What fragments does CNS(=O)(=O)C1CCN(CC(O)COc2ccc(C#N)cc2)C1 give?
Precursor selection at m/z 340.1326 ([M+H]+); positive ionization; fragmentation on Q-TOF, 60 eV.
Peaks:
80.050 33 C5H6N+
82.066 94 C5H8N+
83.074 100 C5H9N+
84.082 38 C5H10N+
94.066 31 C6H8N+
102.035 89 C7H4N+
108.082 60 C7H10N+
110.097 27 C7H12N+
